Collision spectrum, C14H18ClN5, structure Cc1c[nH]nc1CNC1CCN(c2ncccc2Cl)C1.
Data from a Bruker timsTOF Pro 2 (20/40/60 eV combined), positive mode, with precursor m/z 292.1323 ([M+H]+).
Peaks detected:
Large (>30%): 95.0611, 111.9956, 181.0532, 198.0799, 292.1338
Medium (5-30%): 136.0876, 139.0066, 141.0220, 145.0764, 153.0221, 164.1195, 165.0222, 166.0297, 170.0486, 179.0378
Small (<5%): 129.0218
Collision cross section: 167.1
